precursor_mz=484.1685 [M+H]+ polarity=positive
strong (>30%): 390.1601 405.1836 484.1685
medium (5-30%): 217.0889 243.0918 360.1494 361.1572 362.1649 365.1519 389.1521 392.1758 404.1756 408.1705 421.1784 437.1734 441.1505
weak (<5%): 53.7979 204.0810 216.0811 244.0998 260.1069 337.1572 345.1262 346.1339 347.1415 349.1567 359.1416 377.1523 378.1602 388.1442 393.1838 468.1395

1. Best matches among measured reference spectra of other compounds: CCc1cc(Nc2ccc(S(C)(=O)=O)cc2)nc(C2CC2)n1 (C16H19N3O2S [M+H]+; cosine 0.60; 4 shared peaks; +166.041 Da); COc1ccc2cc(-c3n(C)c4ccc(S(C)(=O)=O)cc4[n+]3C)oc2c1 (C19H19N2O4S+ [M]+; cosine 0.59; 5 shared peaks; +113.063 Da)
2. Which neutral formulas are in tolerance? C28H25N3O3S (-0.9 ppm), C14H27F5N7O2PS (+1.6 ppm), C15H30ClF4N7S2 (-3.4 ppm), C23H20F3N7O2 (-3.8 ppm), C18H31F5NO4PS (-4.0 ppm); 159 CHNOPSFCl formulas within 5 ppm
3. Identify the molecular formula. C28H25N3O3S
4. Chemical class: Imidazoles
5. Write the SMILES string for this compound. COc1ccc2cc(-c3c(-c4ccncc4)nc(-c4ccc(S(C)(=O)=O)cc4C)n3C)ccc2c1
6. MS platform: Orbitrap ID-X, MSn scans merged into one pseudo-MS2
7. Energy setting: NCE 20/40/60 merged
